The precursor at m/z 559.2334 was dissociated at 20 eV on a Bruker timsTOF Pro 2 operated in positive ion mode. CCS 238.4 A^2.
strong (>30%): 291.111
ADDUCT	[2M+Na]+
FORMULA	C16H16N2O2
FRAGMENTS	291.111 C16H16N2NaO2+
